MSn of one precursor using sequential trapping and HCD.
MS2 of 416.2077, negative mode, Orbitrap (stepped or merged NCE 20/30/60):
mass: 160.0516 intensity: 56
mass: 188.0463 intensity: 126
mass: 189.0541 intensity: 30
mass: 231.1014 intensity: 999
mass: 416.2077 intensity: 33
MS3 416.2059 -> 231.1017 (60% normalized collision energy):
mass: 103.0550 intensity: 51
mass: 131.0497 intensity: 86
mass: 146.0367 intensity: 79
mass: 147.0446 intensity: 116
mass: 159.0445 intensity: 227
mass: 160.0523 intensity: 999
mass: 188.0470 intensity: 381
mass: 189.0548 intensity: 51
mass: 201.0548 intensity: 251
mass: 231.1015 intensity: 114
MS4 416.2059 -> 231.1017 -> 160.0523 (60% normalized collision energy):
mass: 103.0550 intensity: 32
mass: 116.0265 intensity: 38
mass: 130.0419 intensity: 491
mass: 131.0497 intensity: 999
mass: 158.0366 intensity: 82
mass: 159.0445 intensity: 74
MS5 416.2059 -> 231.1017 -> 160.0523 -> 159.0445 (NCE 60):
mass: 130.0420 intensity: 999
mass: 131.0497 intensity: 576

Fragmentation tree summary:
C23H30NO6- -(C9H15NO3)-> C14H15O3- -(C4H7O)-> C10H8O2- -(H)-> C10H7O2-
adduct	[M-H]-
formula	C23H31NO6
class	Organic acids and derivatives / Carboxylic acids and derivatives
name	EiM07-16987
smiles	CCCCc1cc(=O)oc2c(C)c(OC(C)C(=O)NC(CC(C)C)C(=O)O)ccc12
